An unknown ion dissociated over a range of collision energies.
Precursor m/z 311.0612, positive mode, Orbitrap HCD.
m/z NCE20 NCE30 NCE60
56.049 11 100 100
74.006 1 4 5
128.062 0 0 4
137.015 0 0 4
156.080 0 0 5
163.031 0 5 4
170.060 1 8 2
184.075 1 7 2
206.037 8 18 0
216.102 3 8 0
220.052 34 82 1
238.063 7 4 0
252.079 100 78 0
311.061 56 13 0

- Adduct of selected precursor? [M+H]+
- Identify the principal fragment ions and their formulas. 252.079 C13H15ClNO2+, 220.052 C12H11ClNO+, 206.037 C11H9ClNO+
- Elemental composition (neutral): C14H15ClN2O2S
- Structure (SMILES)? COC(=O)C1=C(C)N(C)C(=S)NC1c1ccccc1Cl
